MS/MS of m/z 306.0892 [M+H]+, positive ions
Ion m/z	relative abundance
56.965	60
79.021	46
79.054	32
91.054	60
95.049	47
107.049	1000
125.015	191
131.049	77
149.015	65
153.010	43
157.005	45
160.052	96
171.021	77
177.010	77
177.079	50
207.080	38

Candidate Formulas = C16H16ClNO3 (+0.2 ppm), C15H8FN7 (-2.0 ppm), C14H12FN3O4 (+2.4 ppm); 25 CHNOPSFCl formulas within 5 ppm
Formula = C16H16ClNO3
Fragments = 171.021 C8H8ClO2+; 160.052 C7H11ClNO+; 131.049 C9H7O+; 125.015 C7H6Cl+; 107.049 C7H7O+
Diagnostic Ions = 125.015 = chlorobenzyl; 107.049 = hydroxybenzyl; 91.054 = benzyl/tropylium
Class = Organoheterocyclic compounds / Benzazepines
Name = fenoldopam
Smiles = Oc1ccc(C2CNCCc3c2cc(O)c(O)c3Cl)cc1
Instrument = Orbitrap ID-X
Collision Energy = NCE 60
